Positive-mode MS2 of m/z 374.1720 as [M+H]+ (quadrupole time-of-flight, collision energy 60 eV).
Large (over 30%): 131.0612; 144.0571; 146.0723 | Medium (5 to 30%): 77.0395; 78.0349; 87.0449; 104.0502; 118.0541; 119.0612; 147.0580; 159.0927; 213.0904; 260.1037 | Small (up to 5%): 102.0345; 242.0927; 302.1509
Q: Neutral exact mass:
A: 373.1638
Q: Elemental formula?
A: C19H23N3O5
Q: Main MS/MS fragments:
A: 260.1037 C13H14N3O3+, 147.0580 C8H7N2O+, 146.0723 C8H8N3+, 144.0571 C8H6N3+, 104.0502 C7H6N+
Q: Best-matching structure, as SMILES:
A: CC(C)OC1(c2nc(-c3ccc(N4CCCOC4=O)cc3)no2)CCOC1
